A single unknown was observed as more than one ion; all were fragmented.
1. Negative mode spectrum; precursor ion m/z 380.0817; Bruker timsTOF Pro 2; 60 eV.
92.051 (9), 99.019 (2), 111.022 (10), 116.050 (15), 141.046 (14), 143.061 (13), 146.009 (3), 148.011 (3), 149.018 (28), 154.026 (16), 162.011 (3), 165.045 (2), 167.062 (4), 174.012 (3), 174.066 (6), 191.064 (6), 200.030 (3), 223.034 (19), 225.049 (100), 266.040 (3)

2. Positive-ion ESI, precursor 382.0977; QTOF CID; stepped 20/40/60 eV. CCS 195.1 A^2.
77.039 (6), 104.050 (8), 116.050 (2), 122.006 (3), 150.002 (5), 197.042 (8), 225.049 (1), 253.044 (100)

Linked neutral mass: 381.0890 from 380.0817 as [M-H]-; 381.0904 from 382.0977 as [M+H]+
Question: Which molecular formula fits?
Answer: C18H15N5O3S
Question: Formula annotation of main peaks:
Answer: from the [M+H]+ precursor, 253.044 C14H9N2OS+, 77.039 C6H5+
Question: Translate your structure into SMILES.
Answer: O=C(NCCc1nc(=O)o[nH]1)c1cn(-c2ccccc2)nc1-c1cccs1
